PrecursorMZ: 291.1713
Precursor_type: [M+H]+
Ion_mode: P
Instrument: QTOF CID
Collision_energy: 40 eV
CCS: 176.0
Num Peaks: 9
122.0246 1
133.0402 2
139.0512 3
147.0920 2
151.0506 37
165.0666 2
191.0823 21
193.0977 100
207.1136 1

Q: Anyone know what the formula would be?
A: C16H22N2O3
Q: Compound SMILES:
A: n1cc(C(=O)OC2CCCC2OC)ccc1N1CCCC1
